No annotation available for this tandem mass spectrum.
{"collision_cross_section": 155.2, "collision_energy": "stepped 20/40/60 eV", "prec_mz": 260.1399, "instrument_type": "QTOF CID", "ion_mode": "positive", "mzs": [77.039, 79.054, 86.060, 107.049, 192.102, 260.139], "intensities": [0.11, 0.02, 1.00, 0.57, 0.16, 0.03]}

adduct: [M+H]+
formula: C14H17N3O2
smiles: C(NC(=O)CCCn1ccnc1)c1ccc(O)cc1
